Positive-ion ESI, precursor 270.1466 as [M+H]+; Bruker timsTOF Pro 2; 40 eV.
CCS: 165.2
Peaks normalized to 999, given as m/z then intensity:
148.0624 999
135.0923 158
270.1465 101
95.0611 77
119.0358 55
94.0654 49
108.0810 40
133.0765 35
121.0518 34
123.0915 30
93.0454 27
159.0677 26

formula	C13H15N7
smiles	Cn1cc(C2CCN(c3ncnc4[nH]ncc34)C2)cn1
